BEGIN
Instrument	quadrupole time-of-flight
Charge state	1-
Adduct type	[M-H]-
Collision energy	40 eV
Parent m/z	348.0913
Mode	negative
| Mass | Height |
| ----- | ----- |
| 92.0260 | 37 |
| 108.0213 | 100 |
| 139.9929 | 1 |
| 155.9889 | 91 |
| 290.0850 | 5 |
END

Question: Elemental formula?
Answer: C17H19NO5S
Question: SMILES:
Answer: CCc1ccccc1N(C)S(=O)(=O)c1ccc(OCC(=O)O)cc1
